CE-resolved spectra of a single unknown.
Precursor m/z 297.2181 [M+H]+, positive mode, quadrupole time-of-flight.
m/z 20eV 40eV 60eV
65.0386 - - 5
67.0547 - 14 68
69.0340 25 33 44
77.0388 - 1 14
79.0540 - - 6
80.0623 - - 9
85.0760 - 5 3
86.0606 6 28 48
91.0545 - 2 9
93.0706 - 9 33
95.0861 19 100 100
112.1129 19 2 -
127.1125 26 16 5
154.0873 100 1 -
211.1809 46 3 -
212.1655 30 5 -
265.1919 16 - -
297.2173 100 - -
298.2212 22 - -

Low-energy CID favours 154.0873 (C8H12NO2+), whereas high-energy CID favours 95.0861 (C7H11+).
FORMULA: C16H28N2O3
SMILES: COC1(C)CC(NC(=O)CCCNC(=O)C2CC2)C1(C)C
